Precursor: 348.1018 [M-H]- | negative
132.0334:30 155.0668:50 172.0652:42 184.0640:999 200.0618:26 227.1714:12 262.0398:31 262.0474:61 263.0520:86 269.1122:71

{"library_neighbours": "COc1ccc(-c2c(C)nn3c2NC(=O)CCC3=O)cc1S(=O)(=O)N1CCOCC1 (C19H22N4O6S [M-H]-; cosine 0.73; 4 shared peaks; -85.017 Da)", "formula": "C16H19N3O4S", "smiles": "CC(C)N1CC(c2nc(-c3ccc(S(C)(=O)=O)cc3)no2)CC1=O", "instrument": "Bruker timsTOF Pro 2", "collision_energy": "40 eV", "ccs": "191.8"}
